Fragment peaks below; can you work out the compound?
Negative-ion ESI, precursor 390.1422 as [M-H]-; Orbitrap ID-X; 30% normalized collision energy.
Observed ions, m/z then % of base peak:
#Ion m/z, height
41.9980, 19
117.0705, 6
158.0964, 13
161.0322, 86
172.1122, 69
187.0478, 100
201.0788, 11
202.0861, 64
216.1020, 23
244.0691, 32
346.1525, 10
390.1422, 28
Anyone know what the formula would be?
C20H20F3N3O2
Functional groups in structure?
amide; lactam; benzene ring; pyridine; piperazine; trifluoromethyl
Structure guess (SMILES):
CCC(C(=O)N1CCN(c2ccnc(C(F)(F)F)c2)C(=O)C1)c1ccccc1
